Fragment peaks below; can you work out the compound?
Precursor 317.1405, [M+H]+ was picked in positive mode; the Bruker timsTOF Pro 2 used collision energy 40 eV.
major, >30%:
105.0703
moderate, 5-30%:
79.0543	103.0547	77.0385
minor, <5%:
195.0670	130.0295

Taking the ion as [M+H]+, the neutral mass is 317.1405 - 1.0073 = 316.1332 Da.
Considering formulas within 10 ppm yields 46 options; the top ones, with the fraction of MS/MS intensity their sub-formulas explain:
C16H17FN4O2 -1.0 ppm, 100%
C19H16N4O +2.6 ppm, 100%
C17H21N2O2P -2.7 ppm, 100%
C9H17FN10S -3.2 ppm, 100%
C18H21ClN2O -3.2 ppm, 100%
Equally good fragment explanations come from C19H16N4O and C16H17FN4O2. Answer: C19H16N4O, with +2.6 ppm error and RDBE 14.
Can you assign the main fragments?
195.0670 C11H7N4+, loss of C8H10O
105.0703 C8H9+, loss of C11H8N4O
103.0547 C8H7+, loss of C11H10N4O
79.0543 C6H7+, loss of C13H10N4O
77.0385 C6H5+, loss of C13H12N4O; phenyl
Likely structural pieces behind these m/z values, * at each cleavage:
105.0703 *CCc1ccccc1
103.0547 *CCc1ccccc1
79.0543 *c1ccccc1
77.0385 *c1ccccc1
Our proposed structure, N#Cc1ccc(C(=O)Nc2ccnn2CCc2ccccc2)cc1, matches the formula C19H16N4O.
